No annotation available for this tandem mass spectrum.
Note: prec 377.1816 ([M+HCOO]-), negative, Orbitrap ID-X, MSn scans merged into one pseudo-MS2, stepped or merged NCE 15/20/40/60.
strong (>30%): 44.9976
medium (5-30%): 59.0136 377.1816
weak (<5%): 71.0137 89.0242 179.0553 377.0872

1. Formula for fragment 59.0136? C2H3O2-
2. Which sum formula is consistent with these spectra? C16H28O7
3. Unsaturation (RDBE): 3
4. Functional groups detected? alcohol; glycoside; prenyl
5. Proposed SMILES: C(C)(=CCOC1OC(CO)C(O)C(O)C1O)C(O)CC=C(C)C
6. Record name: Rosiridin
